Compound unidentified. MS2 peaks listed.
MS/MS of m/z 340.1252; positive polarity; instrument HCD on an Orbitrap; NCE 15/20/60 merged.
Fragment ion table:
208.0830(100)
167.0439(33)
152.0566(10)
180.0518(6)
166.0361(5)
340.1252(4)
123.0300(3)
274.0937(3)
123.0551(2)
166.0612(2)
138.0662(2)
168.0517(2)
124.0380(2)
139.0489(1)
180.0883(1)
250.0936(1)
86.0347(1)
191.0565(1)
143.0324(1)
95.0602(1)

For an [M+H]+ ion, the uncharged species has mass 340.1252 - 1.0073 = 339.1179 Da.
Taking C13H17N5O6 from the 32 candidates at 5 ppm (+0.1 ppm error, RDBE 8).
Given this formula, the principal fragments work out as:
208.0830 C8H10N5O2+, loss of an anhydropentose (C5H8O4)
180.0518 C6H6N5O2+, loss of C7H12O4
167.0439 C5H5N5O2+, loss of C8H13O4
166.0361 C5H4N5O2+, loss of C8H14O4
152.0566 C5H6N5O+, loss of C8H12O5; protonated guanine
Fragment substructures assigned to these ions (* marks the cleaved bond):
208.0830 *n1c(=O)n(CC=C)c2c(=O)nc(N)[nH]c21
180.0518 *Cn1c(=O)n(*)c2[nH]c(N)nc(=O)c21
167.0439 *n1c(=O)n(*)c2c(=O)nc(N)[nH]c21
166.0361 *n1c(=O)n(*)c2c(=O)nc(N)[nH]c21
Ontology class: Nucleosides, nucleotides, and analogues / Purine nucleosides
This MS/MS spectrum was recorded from C=CCn1c(=O)n(C2OC(CO)C(O)C2O)c2[nH]c(N)nc(=O)c21, which has the formula C13H17N5O6.
